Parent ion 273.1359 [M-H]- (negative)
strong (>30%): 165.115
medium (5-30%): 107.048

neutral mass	274.1430
formula	C14H18N4O2
precursor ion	C14H17N4O2-
fragments	165.115 C8H13N4-
smiles	CN1CCN(C(=O)Cc2ccoc2)CC1c1ncc[nH]1
instrument	Bruker timsTOF Pro 2
collision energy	stepped 20/40/60 eV
ccs	163.4
